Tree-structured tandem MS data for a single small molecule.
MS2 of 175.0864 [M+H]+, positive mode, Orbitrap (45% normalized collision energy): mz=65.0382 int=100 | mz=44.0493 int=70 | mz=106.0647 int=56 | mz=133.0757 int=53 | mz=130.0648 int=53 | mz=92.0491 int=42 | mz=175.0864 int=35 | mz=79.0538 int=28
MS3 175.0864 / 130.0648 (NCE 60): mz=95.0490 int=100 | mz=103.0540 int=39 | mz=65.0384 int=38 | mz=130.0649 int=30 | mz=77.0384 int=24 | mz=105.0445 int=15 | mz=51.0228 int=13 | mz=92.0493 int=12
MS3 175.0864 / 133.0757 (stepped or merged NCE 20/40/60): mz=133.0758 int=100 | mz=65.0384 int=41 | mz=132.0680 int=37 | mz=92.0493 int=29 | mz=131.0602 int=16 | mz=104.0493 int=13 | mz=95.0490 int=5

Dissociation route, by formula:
C10H11N2O+, minus CH3NO gives C9H8N+
C10H11N2O+, minus C2H2O gives C8H9N2+
FORMULA	C10H10N2O
CLASS	Organoheterocyclic compounds > Azolines > Pyrazolines
SMILES	CC1=NN(c2ccccc2)C(=O)C1
NAME	edaravone
